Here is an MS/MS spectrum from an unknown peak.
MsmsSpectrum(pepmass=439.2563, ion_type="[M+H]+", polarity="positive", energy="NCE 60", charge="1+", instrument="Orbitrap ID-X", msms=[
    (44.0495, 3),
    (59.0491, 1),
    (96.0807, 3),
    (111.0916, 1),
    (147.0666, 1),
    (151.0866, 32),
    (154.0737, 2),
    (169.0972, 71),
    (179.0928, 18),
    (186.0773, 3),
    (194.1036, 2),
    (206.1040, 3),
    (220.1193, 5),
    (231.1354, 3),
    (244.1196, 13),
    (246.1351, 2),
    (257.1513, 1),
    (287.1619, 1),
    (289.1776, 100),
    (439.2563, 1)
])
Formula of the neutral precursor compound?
C22H30N8O2
Predicted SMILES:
COCCn1cnc2c(N3CC4CN(C(=O)c5cc(C(C)(C)C)[nH]n5)CC4C3)ncnc21
